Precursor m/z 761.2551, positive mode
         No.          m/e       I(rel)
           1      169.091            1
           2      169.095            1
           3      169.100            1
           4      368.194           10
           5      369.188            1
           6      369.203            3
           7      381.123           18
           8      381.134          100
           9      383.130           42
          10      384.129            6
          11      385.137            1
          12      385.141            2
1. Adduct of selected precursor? [2M+H]+
2. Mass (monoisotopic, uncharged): 380.1251
3. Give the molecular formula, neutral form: C17H21ClN4O4
4. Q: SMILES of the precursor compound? C1CC(N)CN1C(=O)CCc1nc(-c2cc(Cl)c(OC)c(OC)c2)no1
5. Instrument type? Bruker timsTOF Pro 2
6. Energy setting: 20 eV
7. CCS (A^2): 254.4
